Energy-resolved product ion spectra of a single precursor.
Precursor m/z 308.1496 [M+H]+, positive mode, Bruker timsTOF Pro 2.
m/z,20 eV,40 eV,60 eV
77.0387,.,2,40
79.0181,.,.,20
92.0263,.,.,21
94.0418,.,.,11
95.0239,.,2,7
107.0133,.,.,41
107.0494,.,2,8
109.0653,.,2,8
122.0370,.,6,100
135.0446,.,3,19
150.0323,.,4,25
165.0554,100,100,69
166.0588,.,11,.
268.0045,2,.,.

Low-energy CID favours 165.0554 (C9H9O3+), whereas high-energy CID favours 122.0370 (C7H6O2+).
Question: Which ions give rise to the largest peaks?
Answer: 165.0554 C9H9O3+, 135.0446 C8H7O2+, 122.0370 C7H6O2+, 94.0418 C6H6O+, 92.0263 C6H4O+, 79.0181 C5H3O+, 77.0387 C6H5+
Question: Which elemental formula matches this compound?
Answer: C16H21NO5
Question: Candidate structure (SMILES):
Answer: COc1ccc(C(=O)NC2(C(=O)O)CCCCC2)c(OC)c1
